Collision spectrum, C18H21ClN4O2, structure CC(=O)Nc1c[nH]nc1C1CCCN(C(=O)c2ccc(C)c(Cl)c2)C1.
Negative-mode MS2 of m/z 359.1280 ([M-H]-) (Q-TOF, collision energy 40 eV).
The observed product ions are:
{"x": [82.041, 108.021, 123.044, 132.055, 136.088, 148.089, 168.022, 178.099, 190.098, 207.125, 359.128], "rel": [3, 3, 5, 3, 49, 11, 24, 100, 56, 12, 25], "ion": ["C3H4N3-", "C4H2N3O-", "", "C7H6N3-", "C7H10N3-", "C8H10N3-", "C8H7ClNO-", "C9H12N3O-", "C10H12N3O-", "C10H15N4O-", "C18H20ClN4O2-"]}
CCS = 185.6
